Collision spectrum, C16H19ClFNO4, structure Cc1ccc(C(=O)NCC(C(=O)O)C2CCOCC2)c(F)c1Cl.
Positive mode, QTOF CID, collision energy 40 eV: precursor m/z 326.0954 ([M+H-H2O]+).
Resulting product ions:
65.0384 3
67.0544 11
77.0387 8
79.0539 5
81.0702 6
83.0494 4
91.0550 5
93.0699 10
95.0494 100
95.0848 3
97.0650 11
139.0755 3
143.0059 4
171.0017 82
